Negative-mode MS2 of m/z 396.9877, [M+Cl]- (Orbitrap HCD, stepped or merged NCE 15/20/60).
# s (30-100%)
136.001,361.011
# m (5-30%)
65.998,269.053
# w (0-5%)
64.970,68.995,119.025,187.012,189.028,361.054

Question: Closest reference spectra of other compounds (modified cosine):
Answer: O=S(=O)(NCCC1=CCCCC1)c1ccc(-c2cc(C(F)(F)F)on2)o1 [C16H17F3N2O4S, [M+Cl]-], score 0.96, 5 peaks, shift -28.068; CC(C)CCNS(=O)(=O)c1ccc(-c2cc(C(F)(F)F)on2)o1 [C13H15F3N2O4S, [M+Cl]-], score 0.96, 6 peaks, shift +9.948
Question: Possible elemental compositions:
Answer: C13H9F3N2O5S (-0.4 ppm), C11H12ClFN6OS2 (-1.0 ppm), C10H10N4O9S (+4.0 ppm); 88 CHNOPSFCl formulas within 5 ppm
Question: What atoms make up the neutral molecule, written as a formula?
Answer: C13H9F3N2O5S
Question: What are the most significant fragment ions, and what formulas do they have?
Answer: 361.011 C13H8F3N2O5S-; 136.001 C4HF3NO-; 65.998 C3NO-; 64.970 HO2S-
Question: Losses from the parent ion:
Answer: ClH (hydrogen chloride) to 361.011
Question: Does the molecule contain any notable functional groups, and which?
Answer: sulfonamide, furan, trifluoromethyl
Question: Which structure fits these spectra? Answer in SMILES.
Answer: O=S(=O)(NCc1ccco1)c1ccc(-c2cc(C(F)(F)F)on2)o1
Question: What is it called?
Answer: N-[(FURAN-2-YL)METHYL]-5-[5-(TRIFLUOROMETHYL)-1,2-OXAZOL-3-YL]FURAN-2-SULFONAMIDE
